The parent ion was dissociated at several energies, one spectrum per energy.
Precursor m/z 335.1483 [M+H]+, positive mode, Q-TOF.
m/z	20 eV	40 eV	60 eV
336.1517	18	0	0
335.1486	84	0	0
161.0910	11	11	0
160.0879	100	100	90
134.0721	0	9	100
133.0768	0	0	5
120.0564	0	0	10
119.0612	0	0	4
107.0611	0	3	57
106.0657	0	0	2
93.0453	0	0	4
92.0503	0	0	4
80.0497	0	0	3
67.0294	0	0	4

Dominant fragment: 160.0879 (C9H10N3+) at low energy, 134.0721 (C7H8N3+) at high energy.
- Base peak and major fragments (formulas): 160.0879 C9H10N3+, 134.0721 C7H8N3+
- Elemental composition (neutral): C17H17F3N4
- Give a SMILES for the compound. Cc1cc(C)n2cc(CNc3ccccc3CC(F)(F)F)nc2n1
- Name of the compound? N-({5,7-dimethylimidazo[1,2-a]pyrimidin-2-yl}methyl)-2-(2,2,2-trifluoroethyl)aniline
